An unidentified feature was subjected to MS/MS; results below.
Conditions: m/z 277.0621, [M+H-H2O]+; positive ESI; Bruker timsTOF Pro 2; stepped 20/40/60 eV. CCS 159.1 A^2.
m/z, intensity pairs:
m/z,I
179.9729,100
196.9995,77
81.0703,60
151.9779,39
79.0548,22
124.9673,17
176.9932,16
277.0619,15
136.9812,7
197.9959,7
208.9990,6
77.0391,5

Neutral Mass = 294.0650
Precursor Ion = C11H12F3N2OS+
Fragments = 196.9995 C5H4F3N2OS+; 179.9729 C5HF3NOS+; 151.9779 C4HF3NS+; 81.0703 C6H9+; 79.0548 C6H7+
Formula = C11H13F3N2O2S
Rdbe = 5
Groups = amide; alcohol; thiazole; trifluoromethyl
Smiles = c1(C(F)(F)F)scnc1C(=O)NCC1(O)CCCC1
Name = N-[(1-hydroxycyclopentyl)methyl]-5-(trifluoromethyl)-1,3-thiazole-4-carboxamide
